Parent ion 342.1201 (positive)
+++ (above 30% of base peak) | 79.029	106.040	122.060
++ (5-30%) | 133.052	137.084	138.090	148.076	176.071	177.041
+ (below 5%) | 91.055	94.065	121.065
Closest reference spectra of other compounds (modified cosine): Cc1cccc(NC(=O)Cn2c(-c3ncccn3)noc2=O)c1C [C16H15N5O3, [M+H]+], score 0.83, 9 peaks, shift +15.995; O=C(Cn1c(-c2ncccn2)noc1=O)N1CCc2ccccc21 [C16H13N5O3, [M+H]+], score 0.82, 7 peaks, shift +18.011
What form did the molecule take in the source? [M+H]+
Candidate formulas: C16H15N5O4 (+1.2 ppm), C13H19N5O4S (-8.7 ppm), C18H19ClF3N (-8.8 ppm), C11H13F2N9O2 (-9.4 ppm); 61 CHNOPSFCl formulas within 10 ppm
Formula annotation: C16H15N5O4
Major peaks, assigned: 177.041 C7H5N4O2+, 176.071 C10H10NO2+, 148.076 C9H10NO+, 138.090 C8H12NO+, 133.052 C6H5N4+, 122.060 C7H8NO+, 121.065 C8H9O+, 79.029 C4H3N2+
Give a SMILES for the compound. COc1ccc(C)cc1NC(=O)Cn1c(-c2cnccn2)noc1=O
Instrument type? Bruker timsTOF Pro 2
Energy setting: 40 eV
Collision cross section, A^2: 179.2
